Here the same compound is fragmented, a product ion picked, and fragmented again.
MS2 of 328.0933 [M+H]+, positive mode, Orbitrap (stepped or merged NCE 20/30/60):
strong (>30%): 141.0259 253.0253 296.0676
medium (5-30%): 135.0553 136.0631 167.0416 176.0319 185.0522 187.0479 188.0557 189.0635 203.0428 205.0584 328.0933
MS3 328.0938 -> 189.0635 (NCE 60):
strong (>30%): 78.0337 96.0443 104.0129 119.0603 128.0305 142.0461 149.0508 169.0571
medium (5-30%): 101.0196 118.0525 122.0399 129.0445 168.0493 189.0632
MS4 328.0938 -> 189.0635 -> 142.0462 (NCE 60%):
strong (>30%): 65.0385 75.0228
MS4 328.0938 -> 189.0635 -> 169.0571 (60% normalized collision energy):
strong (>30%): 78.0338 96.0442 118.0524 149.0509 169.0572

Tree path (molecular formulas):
C11H17F3N3O3S+ -(C3H9NO3S)-> C8H8F3N2+ -(CH2FN)-> C7H6F2N+
C11H17F3N3O3S+ -(C3H9NO3S)-> C8H8F3N2+ -(FH)-> C8H7F2N2+
Which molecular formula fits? C11H16F3N3O3S. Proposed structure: CCNS(=O)(=O)c1ccc(C(F)(F)F)nc1NCCOC.
